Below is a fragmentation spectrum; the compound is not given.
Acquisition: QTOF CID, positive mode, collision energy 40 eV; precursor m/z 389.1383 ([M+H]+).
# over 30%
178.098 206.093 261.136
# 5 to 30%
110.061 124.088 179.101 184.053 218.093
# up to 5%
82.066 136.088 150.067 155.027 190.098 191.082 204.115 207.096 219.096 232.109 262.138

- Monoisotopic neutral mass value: 388.1302
- Give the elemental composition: C19H21ClN4O3
- Tentative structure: CCc1ncc(NC(=O)C2CC(=O)N(CCOc3ccccc3Cl)C2)cn1
